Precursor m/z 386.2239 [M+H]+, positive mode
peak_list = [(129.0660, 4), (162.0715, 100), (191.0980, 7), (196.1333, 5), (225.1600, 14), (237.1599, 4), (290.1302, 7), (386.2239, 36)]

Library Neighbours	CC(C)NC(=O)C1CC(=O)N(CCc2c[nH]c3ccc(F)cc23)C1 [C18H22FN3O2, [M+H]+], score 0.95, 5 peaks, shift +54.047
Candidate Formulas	C22H28FN3O2 (+0.2 ppm), C14H32FN5O4S (+1.9 ppm), C19H29F2N3O3 (-2.8 ppm), C12H29F2N9OS (-4.6 ppm); 26 CHNOPSFCl formulas within 5 ppm
Formula	C22H28FN3O2
Class	Indoles and derivatives / Indoles
Smiles	O=C(NC1CCCCCC1)C1CC(=O)N(CCc2c[nH]c3ccc(F)cc23)C1
Instrument	Orbitrap ID-X
Collision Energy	NCE 20
